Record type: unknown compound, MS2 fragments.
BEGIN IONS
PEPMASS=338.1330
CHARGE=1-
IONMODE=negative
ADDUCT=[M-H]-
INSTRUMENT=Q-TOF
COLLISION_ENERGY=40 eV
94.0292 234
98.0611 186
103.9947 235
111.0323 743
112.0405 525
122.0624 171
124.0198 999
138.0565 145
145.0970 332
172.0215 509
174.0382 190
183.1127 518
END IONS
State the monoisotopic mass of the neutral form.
339.1406
Identify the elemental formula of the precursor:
C13H19F3N3O4-
Can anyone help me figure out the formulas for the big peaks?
183.1127 C9H15N2O2-, 172.0215 C7H4F2NO2-, 145.0970 C6H13N2O2-, 124.0198 C6H3FNO-, 112.0405 C5H6NO2-, 111.0323 C5H5NO2-, 103.9947 C3F2NO-, 94.0292 C5H4NO-
Write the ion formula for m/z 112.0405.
C5H6NO2-
Neutral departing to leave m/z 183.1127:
C4H4F3NO2
Which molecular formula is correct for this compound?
C13H20F3N3O4
Equivalents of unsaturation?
4
functional_groups:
carboxylic acid, amide, lactam, tertiary amine, trifluoromethyl
SMILES:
CN(C)CCN(CC(=O)O)C(=O)C1CC(=O)N(CC(F)(F)F)C1
Name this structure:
2-{N-[2-(dimethylamino)ethyl]-1-[5-oxo-1-(2,2,2-trifluoroethyl)pyrrolidin-3-yl]formamido}acetic acid
